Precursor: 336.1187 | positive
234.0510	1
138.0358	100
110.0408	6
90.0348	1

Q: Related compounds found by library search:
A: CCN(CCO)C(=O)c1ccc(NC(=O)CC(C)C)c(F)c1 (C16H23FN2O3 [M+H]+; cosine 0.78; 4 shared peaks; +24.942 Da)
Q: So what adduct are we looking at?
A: [M+H]+
Q: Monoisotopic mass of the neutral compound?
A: 335.1104
Q: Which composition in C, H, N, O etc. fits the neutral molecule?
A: C16H18FN3O2S
Q: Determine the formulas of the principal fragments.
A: 138.0358 C7H5FNO+; 110.0408 C6H5FN+
Q: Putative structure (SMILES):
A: Cc1cnc(NC(=O)c2ccc(NC(=O)CC(C)C)c(F)c2)s1
Q: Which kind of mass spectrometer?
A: Bruker timsTOF Pro 2
Q: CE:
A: 40 eV
Q: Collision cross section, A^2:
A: 187.7
